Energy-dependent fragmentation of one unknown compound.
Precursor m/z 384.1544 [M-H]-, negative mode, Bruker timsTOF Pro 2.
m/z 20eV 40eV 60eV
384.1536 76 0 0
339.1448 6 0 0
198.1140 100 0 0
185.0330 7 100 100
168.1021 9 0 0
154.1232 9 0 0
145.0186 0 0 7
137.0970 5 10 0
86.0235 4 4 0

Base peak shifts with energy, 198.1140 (C10H16NO3-) first, then 185.0330 (C8H4F3N2-) at the top of the ramp.
So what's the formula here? C18H22F3N3O3
Best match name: N-(1-cyclohexyl-1,3-dihydroxypropan-2-yl)-2-(trifluoromethyl)imidazo[1,2-a]pyridine-3-carboxamide
Identify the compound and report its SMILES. O=C(NC(CO)C(O)C1CCCCC1)c1c(C(F)(F)F)nc2ccccn12
